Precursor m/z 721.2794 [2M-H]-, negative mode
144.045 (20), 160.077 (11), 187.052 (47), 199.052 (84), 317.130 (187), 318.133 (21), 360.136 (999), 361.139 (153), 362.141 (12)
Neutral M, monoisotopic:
361.1426
What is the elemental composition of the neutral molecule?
C21H19N3O3
Output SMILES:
c1ccccc1C1CN(C(=O)c2c[nH]c(=O)c3ccccc23)CC1C(N)=O
Instrument:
Bruker timsTOF Pro 2
Which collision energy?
stepped 20/40/60 eV
Collision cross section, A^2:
268.3
